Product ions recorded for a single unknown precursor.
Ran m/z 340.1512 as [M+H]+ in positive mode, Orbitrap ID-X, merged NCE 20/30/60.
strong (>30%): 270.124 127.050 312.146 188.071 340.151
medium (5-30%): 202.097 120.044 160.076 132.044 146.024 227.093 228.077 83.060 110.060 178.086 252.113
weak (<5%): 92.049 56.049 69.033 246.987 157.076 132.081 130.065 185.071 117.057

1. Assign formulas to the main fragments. 270.124 C15H16N3O2+; 202.097 C11H12N3O+; 188.071 C11H10NO2+; 160.076 C10H10NO+; 120.044 C7H6NO+
2. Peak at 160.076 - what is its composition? C10H10NO+
3. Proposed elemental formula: C16H17N7O2
4. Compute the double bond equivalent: 12
5. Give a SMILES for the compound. Cn1ccnc1C(=O)c1cccc(NC(=O)CCCn2cnnn2)c1
